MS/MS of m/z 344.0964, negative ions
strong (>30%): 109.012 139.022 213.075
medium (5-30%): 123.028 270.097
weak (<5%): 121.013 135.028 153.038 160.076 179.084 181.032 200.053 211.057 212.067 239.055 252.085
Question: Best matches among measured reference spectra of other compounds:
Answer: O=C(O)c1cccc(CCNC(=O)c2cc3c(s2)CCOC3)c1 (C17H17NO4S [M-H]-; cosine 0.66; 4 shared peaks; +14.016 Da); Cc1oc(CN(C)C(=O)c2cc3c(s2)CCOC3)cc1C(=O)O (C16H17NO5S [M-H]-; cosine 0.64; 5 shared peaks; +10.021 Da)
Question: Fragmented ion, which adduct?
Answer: [M-H]-
Question: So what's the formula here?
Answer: C18H19NO4S
Question: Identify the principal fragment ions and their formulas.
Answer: 270.097 C16H16NOS-, 160.076 C10H10NO-, 139.022 C7H7OS-, 123.028 C7H7S-, 109.012 C6H5S-
Question: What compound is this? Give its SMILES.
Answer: Cc1ccc(CN(CC(=O)O)C(=O)c2cc3c(s2)CCOC3)cc1
Question: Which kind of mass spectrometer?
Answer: Bruker timsTOF Pro 2
Question: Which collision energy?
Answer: 40 eV
Question: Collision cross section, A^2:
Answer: 191.8
